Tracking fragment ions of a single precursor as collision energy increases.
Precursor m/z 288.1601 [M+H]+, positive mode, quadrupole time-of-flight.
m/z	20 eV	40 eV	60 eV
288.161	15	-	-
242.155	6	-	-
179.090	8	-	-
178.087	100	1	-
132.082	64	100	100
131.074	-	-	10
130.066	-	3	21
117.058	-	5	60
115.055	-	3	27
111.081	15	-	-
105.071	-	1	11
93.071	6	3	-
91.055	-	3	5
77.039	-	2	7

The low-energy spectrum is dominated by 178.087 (C10H12NO2+), the high-energy spectrum by 132.082 (C9H10N+).
Which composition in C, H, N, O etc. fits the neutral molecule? C17H21NO3. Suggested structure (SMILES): c1ccc2c(c1)C(C(=O)O)CCN2C(=O)CCC1CCC1.
